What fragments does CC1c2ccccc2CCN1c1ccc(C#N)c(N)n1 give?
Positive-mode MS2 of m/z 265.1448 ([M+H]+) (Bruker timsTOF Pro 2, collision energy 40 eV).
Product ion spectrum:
147.0673 999 C7H7N4+
91.0548 667 C7H7+
118.0408 403 C6H4N3+
131.0863 233 C10H11+
159.0671 227 C8H7N4+
116.0626 200 C9H8+
129.0704 132 C10H9+
115.0549 95 C9H7+
235.0976 68 C14H11N4+
120.0562 51 C6H6N3+
103.0546 49 C8H7+
105.0706 44 C8H9+
CCS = 167.2
